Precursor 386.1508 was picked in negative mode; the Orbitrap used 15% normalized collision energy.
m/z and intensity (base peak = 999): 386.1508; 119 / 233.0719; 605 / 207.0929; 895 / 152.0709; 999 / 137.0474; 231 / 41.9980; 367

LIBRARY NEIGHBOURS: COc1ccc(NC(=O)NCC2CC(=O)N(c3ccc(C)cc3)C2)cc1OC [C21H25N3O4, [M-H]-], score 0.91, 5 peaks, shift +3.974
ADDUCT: [M-H]-
FORMULA: C20H22FN3O4
FRAGMENTS: 152.0709 C8H10NO2-, 137.0474 C7H7NO2-, 41.9980 CNO-
SMILES: C1(=O)CC(CNC(=O)Nc2cccc(OC)c2OC)CN1c1ccc(F)cc1
